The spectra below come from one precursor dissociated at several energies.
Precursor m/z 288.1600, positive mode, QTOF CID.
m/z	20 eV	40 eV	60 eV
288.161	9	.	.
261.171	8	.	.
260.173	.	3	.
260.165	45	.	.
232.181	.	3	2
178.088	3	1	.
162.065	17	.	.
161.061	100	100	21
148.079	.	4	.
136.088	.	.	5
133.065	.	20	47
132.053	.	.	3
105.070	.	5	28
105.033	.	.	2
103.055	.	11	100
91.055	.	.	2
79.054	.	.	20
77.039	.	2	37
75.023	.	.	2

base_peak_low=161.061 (C10H9O2+); base_peak_high=103.055 (C8H7+)
Adduct: [M+H-H2O]+
Formula: C17H23NO4
Smiles: C1Cc2cc(C(=O)NCC(CC)(CC)C(=O)O)ccc2CO1
